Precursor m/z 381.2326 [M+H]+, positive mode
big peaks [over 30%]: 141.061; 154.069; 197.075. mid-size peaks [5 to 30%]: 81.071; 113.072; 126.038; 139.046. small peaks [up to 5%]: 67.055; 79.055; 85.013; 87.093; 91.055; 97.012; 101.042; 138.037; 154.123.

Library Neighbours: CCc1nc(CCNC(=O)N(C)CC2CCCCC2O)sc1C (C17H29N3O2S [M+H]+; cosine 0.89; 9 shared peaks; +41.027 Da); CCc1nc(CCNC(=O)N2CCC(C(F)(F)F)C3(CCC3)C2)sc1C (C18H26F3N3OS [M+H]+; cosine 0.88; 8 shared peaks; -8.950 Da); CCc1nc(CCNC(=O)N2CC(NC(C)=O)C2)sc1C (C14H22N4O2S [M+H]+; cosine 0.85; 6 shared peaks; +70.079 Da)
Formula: C19H32N4O2S
Fragments: 197.075 C9H13N2OS+; 154.069 C8H12NS+; 141.061 C7H11NS+
Smiles: CCc1nc(CCNC(=O)N2CCN(C)C3(CCOCC3)CC2)sc1C
Name: N-[2-(4-ethyl-5-methyl-1,3-thiazol-2-yl)ethyl]-7-methyl-3-oxa-7,10-diazaspiro[5.6]dodecane-10-carboxamide
Instrument: Bruker timsTOF Pro 2
Collision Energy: 60 eV
Ccs: 193.9
